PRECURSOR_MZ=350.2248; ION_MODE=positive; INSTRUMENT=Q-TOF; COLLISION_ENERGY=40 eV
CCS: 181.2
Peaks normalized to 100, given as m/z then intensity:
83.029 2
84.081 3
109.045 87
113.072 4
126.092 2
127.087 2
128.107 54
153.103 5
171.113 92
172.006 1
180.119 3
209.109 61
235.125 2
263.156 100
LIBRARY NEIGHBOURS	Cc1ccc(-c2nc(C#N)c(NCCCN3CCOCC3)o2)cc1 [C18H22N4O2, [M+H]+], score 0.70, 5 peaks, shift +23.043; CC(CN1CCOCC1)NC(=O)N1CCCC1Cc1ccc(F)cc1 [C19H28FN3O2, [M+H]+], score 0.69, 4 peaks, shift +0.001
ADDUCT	[M+H]+
CANDIDATE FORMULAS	C18H33ClFNO2 (-2.5 ppm), C19H28FN3O2 (+2.8 ppm), C11H27N9O4 (-3.1 ppm), C19H31N3OS (-3.6 ppm), C17H27F4N3 (+9.8 ppm); 22 CHNOPSFCl formulas within 10 ppm
FORMULA	C19H28FN3O2
FRAGMENTS	263.156 C15H20FN2O+, 171.113 C8H15N2O2+, 109.045 C7H6F+
DIAGNOSTIC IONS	109.045 = fluorobenzyl
SMILES	CC(CN1CCOCC1)NC(=O)N(Cc1ccccc1F)C1CCC1
NAME	1-cyclobutyl-1-[(2-fluorophenyl)methyl]-3-[1-(morpholin-4-yl)propan-2-yl]urea
